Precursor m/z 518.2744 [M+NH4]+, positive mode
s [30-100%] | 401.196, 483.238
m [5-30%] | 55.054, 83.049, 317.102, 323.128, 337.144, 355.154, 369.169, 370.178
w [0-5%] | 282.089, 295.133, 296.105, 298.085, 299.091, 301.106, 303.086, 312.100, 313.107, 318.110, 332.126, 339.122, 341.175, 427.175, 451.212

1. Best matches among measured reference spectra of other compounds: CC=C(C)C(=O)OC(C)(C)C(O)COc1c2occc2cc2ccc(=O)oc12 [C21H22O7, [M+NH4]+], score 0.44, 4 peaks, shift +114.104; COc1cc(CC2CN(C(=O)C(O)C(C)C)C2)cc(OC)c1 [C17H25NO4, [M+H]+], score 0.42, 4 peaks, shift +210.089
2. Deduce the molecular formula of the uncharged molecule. C28H36O8
3. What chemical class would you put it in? Tannins
4. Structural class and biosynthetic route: Shikimates and Phenylpropanoids; Lignans
5. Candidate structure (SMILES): CC=C(C)C(=O)Oc1c(OC)c(OC)cc2c1-c1c(cc(OC)c(OC)c1OC)CC(C)(O)C(C)C2
6. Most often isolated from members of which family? Schisandraceae
7. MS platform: Orbitrap ID-X, MSn scans merged into one pseudo-MS2
8. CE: NCE 15/20/40/60 merged
